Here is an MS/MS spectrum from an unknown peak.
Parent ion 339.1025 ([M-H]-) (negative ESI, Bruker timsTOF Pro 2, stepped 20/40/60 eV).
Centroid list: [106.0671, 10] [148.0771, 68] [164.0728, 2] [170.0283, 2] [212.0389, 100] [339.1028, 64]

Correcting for [M-H]-, the parent compound comes out at 339.1025 + 1.0073 = 340.1098 Da.
85 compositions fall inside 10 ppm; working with C15H20N2O5S (+1.4 ppm; RDBE 7).
Fragments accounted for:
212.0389 C9H10NO3S-, loss of C6H9NO2
148.0771 C9H10NO-, loss of C6H9NO4S
106.0671 C7H8N-, loss of C8H11NO5S
Likely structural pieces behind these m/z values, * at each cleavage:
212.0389 *S(=O)(=O)c1ccc(C)c(NC(C)=O)c1
148.0771 *c1ccc(C)c(NC(C)=O)c1
106.0671 *Nc1cc(*)ccc1C
The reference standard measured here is 1-(3-acetamido-4-methylbenzenesulfonyl)piperidine-2-carboxylic acid, C15H20N2O5S, CC(=O)Nc1cc(S(=O)(=O)N2CCCCC2C(=O)O)ccc1C.
